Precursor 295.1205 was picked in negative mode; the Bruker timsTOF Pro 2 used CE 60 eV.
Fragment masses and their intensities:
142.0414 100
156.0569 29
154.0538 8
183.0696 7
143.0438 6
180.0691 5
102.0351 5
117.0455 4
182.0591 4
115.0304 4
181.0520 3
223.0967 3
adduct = [M-H]-
formula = C16H16N4O2
smiles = O=C(O)CCCc1nc2ccccc2c2nc(C3CC3)nn12
